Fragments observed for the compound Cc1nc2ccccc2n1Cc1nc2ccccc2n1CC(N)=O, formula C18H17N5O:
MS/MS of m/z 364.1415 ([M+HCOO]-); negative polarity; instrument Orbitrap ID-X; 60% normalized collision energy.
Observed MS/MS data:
- MINOR, <5%: 130.0528 [C8H6N2-]
- INTERMEDIATE, 5-30%: 44.9976 131.0606 [C8H7N2-] 165.0103
- DOMINANT, >30%: 41.9980 [CNO-]
